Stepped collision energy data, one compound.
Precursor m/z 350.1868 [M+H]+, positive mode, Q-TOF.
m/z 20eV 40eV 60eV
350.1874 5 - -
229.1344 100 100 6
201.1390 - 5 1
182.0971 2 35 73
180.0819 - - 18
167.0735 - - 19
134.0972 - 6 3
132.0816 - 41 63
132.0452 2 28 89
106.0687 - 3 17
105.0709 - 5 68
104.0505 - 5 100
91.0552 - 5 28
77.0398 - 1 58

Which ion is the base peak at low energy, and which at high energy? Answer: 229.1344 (C14H17N2O+) and 104.0505 (C7H6N+), respectively.
1. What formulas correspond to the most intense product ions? 229.1344 C14H17N2O+; 182.0971 C13H12N+; 180.0819 C13H10N+; 167.0735 C12H9N+; 132.0816 C9H10N+; 132.0452 C8H6NO+; 104.0505 C7H6N+; 91.0552 C7H7+
2. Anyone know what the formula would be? C21H23N3O2
3. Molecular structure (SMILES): C=CCN1CCC(NC(C(=O)Nc2ccccc2)c2ccccc2)C1=O
